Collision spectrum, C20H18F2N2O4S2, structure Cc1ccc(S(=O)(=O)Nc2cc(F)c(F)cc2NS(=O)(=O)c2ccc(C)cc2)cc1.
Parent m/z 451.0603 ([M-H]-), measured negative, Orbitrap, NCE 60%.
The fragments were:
63.9619: 32 <O2S-> | 91.0547: 16 <C7H7-> | 107.0496: 4 | 155.0164: 100 | 231.0729: 8 | 232.0810: 2
